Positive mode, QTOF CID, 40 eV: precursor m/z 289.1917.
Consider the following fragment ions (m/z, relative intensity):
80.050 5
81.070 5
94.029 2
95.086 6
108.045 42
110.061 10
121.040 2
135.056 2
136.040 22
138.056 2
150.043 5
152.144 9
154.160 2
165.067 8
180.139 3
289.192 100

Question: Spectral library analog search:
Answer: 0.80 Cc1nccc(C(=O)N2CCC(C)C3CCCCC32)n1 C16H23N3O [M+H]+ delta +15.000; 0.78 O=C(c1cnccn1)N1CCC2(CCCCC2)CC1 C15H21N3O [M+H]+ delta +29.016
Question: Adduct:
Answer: [M+H]+
Question: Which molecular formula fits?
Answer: C17H24N2O2
Question: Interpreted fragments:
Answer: 165.067 C8H9N2O2+, 152.144 C10H18N+, 136.040 C7H6NO2+, 110.061 C6H8NO+, 108.045 C6H6NO+
Question: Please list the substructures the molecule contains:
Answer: amide, pyridine, pyrrolidine
Question: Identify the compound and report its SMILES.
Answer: N1(C(=O)c2cccc(=O)n2C)CCC(CC2CCCC2)C1
